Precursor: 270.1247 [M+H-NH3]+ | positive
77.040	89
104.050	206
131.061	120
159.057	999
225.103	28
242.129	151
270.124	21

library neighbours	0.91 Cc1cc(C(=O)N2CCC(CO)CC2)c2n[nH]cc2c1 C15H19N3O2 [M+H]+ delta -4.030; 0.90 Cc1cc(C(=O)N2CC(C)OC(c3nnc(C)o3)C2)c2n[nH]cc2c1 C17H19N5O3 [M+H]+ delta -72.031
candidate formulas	C15H18N4O2 (+3.5 ppm), C10H19ClN8 (+6.5 ppm), C11H24ClFN2O3 (-6.9 ppm); 22 CHNOPSFCl formulas within 10 ppm
formula	C15H18N4O2
smiles	Cc1cc(C(=O)N2CCCCC2C(N)=O)c2n[nH]cc2c1
instrument	Bruker timsTOF Pro 2
collision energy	20/40/60 eV combined
ccs	163.8
